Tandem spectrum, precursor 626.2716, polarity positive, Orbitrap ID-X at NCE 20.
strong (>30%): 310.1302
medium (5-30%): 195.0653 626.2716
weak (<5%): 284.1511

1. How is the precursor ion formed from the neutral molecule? [M+H]+
2. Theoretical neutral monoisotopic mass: 625.2649
3. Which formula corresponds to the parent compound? C33H35N7O6
4. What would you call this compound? CHMFL-BMX-078
5. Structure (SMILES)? C=CC(=O)Nc1cc(Nc2ncc(C(=O)Nc3cc(NC(=O)c4cc(OC)c(OC)c(OC)c4)ccc3C)c(NC)n2)ccc1C
